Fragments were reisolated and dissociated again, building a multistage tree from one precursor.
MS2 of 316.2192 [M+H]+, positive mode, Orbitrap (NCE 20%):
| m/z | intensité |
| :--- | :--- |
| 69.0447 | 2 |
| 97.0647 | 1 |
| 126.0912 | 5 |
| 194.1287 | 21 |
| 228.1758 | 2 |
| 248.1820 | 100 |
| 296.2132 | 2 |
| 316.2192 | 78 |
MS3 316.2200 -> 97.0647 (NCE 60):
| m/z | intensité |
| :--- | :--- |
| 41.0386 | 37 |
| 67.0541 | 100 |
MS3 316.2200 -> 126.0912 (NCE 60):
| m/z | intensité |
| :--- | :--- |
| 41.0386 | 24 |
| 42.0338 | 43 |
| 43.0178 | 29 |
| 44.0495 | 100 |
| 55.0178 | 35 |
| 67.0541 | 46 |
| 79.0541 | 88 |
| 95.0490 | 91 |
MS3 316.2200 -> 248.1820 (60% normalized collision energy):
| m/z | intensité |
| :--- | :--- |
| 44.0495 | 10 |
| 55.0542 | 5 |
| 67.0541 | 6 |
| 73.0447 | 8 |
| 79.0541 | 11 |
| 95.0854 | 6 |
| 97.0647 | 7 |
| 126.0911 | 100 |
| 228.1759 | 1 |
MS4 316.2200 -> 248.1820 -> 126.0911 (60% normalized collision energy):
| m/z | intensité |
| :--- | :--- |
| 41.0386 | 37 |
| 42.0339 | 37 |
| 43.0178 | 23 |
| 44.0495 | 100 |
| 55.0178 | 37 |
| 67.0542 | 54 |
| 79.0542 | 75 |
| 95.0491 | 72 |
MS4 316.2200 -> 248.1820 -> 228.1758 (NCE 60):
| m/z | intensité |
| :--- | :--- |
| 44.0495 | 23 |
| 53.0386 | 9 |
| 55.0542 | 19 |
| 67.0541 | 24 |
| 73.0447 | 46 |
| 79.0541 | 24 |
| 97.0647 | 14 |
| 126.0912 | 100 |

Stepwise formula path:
C16H28F2N3O+ -(C10H19F2N3)-> C6H9O+
C16H28F2N3O+ -(C9H16F2N2)-> C7H12NO+
C16H28F2N3O+ -(C3H4N2)-> C13H24F2NO+ -(C6H12F2)-> C7H12NO+
C16H28F2N3O+ -(C3H4N2)-> C13H24F2NO+ -(FH)-> C13H23FNO+
Q: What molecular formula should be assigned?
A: C16H27F2N3O
Q: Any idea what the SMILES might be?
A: CCC(F)(F)C(C)(C)CNC1CC(Cn2ccnc2)CC1O
